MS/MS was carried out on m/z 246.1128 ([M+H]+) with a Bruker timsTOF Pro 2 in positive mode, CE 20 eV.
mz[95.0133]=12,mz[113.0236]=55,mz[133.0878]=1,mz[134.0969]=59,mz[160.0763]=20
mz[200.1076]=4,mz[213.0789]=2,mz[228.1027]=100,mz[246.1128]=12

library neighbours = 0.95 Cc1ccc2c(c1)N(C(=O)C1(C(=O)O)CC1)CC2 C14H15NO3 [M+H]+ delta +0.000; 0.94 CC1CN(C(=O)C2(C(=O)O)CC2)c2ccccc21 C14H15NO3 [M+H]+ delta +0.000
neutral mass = 245.1052
formula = C14H15NO3
smiles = Cc1cccc2c1CCN2C(=O)C1(C(=O)O)CC1
